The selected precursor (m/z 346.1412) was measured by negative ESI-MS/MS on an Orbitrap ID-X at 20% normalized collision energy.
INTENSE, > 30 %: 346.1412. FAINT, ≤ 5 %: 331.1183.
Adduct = [M-H]-
Candidate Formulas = C17H21N3O5 (+1.0 ppm), C14H22FN3O6 (-2.3 ppm), C20H20F3NO (-3.5 ppm), C15H26NO6P (-3.7 ppm); 31 CHNOPSFCl formulas within 5 ppm
Formula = C17H21N3O5
Fragments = 331.1183 C16H17N3O5-
Neutral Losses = CH3 (a methyl radical) to 331.1183
Smiles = COc1cc(C(=O)NCc2nc(=O)c(C)c(C)[nH]2)cc(OC)c1OC
